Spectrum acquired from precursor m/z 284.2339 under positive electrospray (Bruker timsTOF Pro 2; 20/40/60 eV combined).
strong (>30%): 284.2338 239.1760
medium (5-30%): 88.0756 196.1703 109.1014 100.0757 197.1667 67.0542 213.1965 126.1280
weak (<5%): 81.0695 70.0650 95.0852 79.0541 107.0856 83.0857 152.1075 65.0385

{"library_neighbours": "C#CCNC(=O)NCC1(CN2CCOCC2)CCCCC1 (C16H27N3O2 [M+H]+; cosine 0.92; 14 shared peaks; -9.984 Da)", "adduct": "[M+H]+", "formula": "C15H29N3O2", "groups": "tertiary amine, urea, morpholine", "smiles": "CCNC(=O)NCC1(CN2CCOCC2)CCCCC1"}
